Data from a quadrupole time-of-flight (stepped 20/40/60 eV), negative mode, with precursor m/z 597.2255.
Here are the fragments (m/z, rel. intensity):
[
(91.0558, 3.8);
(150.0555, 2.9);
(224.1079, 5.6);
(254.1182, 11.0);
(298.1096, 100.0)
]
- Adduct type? [2M-H]-
- Formula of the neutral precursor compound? C17H17NO4
- Structure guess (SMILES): COc1ccc(C(=O)NCCc2cccc(C(=O)O)c2)cc1
